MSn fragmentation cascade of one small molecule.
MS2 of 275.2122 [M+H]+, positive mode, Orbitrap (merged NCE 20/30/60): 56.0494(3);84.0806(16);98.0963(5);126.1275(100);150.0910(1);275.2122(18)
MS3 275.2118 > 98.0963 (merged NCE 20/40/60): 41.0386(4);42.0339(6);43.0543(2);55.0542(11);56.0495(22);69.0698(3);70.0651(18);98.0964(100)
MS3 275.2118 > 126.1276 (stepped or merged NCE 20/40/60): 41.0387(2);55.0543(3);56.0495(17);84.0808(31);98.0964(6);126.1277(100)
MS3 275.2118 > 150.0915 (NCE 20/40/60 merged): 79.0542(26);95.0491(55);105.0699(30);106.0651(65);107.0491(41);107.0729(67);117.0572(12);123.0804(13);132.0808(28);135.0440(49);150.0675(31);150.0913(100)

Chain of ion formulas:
C17H27N2O+ -(C11H15NO)-> C6H12N+
C17H27N2O+ -(C9H11NO)-> C8H16N+
C17H27N2O+ -(C8H15N)-> C9H12NO+
Q: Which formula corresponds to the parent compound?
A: C17H26N2O
Q: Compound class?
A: Organic acids and derivatives > Carboxylic acids and derivatives > Amino acids, peptides, and analogues
Q: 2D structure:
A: CCCN1CCCCC1C(=O)Nc1c(C)cccc1C
Q: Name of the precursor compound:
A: Ropivacaine
